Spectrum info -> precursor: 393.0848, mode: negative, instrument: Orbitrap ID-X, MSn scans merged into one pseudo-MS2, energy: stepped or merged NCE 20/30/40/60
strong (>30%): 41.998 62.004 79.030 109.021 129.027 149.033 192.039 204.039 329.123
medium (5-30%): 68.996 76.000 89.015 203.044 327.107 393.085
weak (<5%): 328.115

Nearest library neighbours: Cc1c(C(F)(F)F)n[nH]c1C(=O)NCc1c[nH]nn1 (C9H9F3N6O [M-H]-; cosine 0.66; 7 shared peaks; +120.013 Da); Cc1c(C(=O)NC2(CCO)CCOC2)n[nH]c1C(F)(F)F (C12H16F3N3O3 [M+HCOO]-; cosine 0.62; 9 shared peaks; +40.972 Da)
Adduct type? [M-H]-
What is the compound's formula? C14H17F3N4O4S
Which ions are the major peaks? 329.123 C14H16F3N4O2-, 204.039 C7H5F3N3O-, 192.039 C6H5F3N3O-, 149.033 C5H4F3N2-, 62.004 C4N-
Which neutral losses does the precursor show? O2S (sulfur dioxide) to 329.123
Which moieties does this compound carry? amide; sulfone; pyrazole; trifluoromethyl
Predicted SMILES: CNC(=O)C1CCS(=O)(=O)C12CN(C(=O)c1n[nH]c(C(F)(F)F)c1C)C2
